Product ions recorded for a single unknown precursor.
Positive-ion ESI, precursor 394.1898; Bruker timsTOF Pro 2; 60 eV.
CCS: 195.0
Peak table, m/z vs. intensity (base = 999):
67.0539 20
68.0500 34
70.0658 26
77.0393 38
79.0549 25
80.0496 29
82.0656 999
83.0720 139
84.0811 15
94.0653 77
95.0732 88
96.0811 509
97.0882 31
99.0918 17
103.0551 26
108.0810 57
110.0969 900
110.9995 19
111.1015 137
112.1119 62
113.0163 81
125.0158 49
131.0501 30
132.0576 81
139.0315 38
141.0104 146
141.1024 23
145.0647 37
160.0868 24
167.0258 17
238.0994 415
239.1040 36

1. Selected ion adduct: [M+H]+
2. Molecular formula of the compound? C20H28ClN3O3
3. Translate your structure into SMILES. CC(=O)N1CCN(C(=O)CN2CCCC(COc3ccccc3Cl)C2)CC1
